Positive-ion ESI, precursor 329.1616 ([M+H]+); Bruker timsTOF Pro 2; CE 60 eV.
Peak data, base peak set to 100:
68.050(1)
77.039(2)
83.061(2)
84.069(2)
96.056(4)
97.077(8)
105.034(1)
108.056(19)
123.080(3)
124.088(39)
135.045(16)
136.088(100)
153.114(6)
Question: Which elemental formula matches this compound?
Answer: C17H20N4O3
Question: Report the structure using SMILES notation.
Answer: C(=O)(CCc1ccc2c(c1)OCO2)NCCc1nnc2n1CCC2
Question: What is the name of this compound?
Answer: 3-(1,3-dioxaindan-5-yl)-N-(2-{5H,6H,7H-pyrrolo[2,1-c][1,2,4]triazol-3-yl}ethyl)propanamide
